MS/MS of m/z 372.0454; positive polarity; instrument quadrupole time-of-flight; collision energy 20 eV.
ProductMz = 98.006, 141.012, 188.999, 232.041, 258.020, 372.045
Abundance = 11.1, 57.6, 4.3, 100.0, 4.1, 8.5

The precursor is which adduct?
[M+H]+
Elemental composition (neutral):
C14H15Cl2N5OS
Total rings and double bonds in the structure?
9
What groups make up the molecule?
urea; pyridine; piperazine; thiazole; aryl chloride
Identified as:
4-(3,5-dichloropyridin-2-yl)-N-[(1,3-thiazol-2-yl)methyl]piperazine-1-carboxamide
Enter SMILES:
C1CN(C(=O)NCc2nccs2)CCN1c1ncc(Cl)cc1Cl
